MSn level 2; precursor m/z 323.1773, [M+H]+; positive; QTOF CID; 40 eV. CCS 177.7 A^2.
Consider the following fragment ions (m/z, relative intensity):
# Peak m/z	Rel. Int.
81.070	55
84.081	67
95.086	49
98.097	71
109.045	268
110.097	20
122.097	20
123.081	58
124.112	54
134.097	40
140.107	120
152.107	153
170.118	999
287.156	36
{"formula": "C17H23FN2O3", "smiles": "O=C(O)CCC1CCCCN1CC(=O)NCc1ccc(F)cc1"}
